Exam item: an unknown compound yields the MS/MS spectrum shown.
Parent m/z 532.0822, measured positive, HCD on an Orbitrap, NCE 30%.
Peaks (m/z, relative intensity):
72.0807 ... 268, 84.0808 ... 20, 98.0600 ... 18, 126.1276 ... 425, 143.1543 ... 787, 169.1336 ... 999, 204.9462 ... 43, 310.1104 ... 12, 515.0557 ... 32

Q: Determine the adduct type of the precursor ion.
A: [M+H]+
Q: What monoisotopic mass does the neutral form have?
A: 531.0751
Q: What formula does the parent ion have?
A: C20H25BrF2N5O3S+
Q: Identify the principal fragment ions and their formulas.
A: 169.1336 C9H17N2O+; 143.1543 C8H19N2+; 126.1276 C8H16N+
Q: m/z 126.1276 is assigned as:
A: C8H16N+
Q: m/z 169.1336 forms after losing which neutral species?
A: C11H8BrF2N3O2S
Q: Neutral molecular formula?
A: C20H24BrF2N5O3S
Q: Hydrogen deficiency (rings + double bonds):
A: 10
Q: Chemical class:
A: Thiazoles
Q: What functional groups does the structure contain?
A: amide, tertiary amine, urea, benzene ring, pyrrolidine, aryl fluoride, aryl bromide
Q: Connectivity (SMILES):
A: NC(=O)c1c(OCc2c(F)cc(Br)cc2F)nsc1NC(=O)NCCCCN1CCCC1
